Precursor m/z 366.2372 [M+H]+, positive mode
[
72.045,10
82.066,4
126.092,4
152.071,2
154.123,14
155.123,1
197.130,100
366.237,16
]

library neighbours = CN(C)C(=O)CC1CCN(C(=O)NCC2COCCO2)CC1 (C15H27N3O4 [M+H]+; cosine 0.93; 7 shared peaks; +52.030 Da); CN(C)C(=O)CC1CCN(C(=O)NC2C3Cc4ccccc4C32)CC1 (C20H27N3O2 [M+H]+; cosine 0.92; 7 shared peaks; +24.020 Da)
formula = C17H30F3N3O2
fragments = 197.130 C10H17N2O2+, 154.123 C9H16NO+, 126.092 C7H12NO+, 82.066 C5H8N+, 72.045 C3H6NO+
smiles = FC(F)(F)C(CC(C)(C)C)NC(=O)N1CCC(CC(=O)N(C)C)CC1
instrument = Bruker timsTOF Pro 2
collision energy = 20/40/60 eV combined
ccs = 184.6
